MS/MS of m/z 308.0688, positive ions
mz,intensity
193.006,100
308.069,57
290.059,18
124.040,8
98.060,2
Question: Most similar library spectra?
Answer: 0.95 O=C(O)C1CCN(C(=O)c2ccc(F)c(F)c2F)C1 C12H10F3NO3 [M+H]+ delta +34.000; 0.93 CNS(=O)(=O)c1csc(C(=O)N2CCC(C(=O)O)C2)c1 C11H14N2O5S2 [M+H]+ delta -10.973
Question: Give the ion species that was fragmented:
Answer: [M+H]+
Question: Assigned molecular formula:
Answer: C15H14ClNO4
Question: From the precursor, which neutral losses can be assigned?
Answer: H2O (water) to 290.059
Question: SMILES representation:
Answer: Cc1c(C(=O)N2CCC(C(=O)O)C2)oc2c(Cl)cccc12
Question: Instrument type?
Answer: Bruker timsTOF Pro 2
Question: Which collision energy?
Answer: 20 eV
Question: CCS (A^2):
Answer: 167.9
